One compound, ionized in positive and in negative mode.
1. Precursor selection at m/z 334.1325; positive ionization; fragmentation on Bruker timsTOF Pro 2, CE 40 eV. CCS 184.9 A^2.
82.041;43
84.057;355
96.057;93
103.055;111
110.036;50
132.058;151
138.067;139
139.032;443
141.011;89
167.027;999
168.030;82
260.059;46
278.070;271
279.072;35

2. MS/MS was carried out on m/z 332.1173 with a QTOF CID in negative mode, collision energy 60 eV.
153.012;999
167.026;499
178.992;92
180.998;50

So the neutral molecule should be 333.1252 from 334.1325 as [M+H]+, 333.1246 from 332.1173 as [M-H]-.
Which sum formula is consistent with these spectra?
C17H20ClN3O2
Assign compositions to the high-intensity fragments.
from the [M-H]- precursor, 178.992 C9H4ClO2-; 167.026 C9H8ClO-; 153.012 C8H6ClO-
Proposed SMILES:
CC(C)Cn1cc(NC(=O)C2COc3ccc(Cl)cc3C2)cn1
